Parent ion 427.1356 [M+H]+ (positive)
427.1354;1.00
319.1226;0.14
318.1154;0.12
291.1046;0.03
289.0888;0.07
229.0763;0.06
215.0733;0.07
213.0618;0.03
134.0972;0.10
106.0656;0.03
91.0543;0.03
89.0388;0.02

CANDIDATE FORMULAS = C20H19FN6O2S (+2.1 ppm), C15H19F5N6OS (+5.2 ppm), C16H21F3N2O8 (+7.8 ppm), C18H26F3O4PS (+9.8 ppm); 243 CHNOPSFCl formulas within 10 ppm
FORMULA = C20H19FN6O2S
FRAGMENTS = 318.1154 C18H13FN5+, 215.0733 C11H8FN4+
GROUPS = sulfonamide; benzene ring; aryl fluoride
SMILES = CCNS(=O)(=O)c1ccc(CNc2ccc3nnc(-c4cccc(F)c4)n3n2)cc1
INSTRUMENT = Bruker timsTOF Pro 2
COLLISION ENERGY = 20/40/60 eV combined
CCS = 196.5
